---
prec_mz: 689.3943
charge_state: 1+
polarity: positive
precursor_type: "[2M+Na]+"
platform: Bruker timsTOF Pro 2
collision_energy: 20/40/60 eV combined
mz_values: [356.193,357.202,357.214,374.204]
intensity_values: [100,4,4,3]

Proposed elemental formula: C16H26F3N3O. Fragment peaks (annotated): 356.193 C16H26F3N3NaO+.
